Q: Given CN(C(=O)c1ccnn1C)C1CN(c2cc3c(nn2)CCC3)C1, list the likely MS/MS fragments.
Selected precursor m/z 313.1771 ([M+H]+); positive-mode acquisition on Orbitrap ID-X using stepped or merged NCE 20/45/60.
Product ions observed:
```text
mz:313.1769 ab:100 "C16H21N6O+"
mz:174.1026 ab:70 "C10H12N3+"
mz:109.0394 ab:11 "C5H5N2O+"
mz:148.0867 ab:7 "C8H10N3+"
mz:146.0711 ab:5 "C8H8N3+"
mz:122.0711 ab:4 "C6H8N3+"
mz:95.0601 ab:4 "C5H7N2+"
mz:119.0601 ab:3 "C7H7N2+"
mz:92.0492 ab:3
mz:178.0976 ab:3 "C9H12N3O+"
mz:207.1477 ab:2
mz:121.0759 ab:2 "C7H9N2+"
```
